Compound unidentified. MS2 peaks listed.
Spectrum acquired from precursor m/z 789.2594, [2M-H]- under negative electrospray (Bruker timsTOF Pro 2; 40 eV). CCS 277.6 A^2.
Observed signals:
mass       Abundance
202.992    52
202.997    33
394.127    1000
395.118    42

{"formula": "C18H25N3O3S2", "smiles": "CS(=O)(=O)Nc1nc2c(s1)CN(C(=O)C13CC4CC(CC(C4)C1)C3)CC2"}
